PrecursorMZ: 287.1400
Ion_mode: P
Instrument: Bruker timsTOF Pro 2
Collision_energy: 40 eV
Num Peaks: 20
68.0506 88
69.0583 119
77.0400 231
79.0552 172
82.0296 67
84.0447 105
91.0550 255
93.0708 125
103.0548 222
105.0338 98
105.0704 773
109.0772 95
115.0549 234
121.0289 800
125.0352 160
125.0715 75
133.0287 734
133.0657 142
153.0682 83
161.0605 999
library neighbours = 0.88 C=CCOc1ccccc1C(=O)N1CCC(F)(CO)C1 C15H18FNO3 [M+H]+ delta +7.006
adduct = [M+H]+
formula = C16H18N2O3
groups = amide; alcohol; nitrile; benzene ring; pyrrolidine
smiles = N1(C(=O)c2ccccc2OCC=C)CCC(O)(CC#N)C1
name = 2-{3-hydroxy-1-[2-(prop-2-en-1-yloxy)benzoyl]pyrrolidin-3-yl}acetonitrile
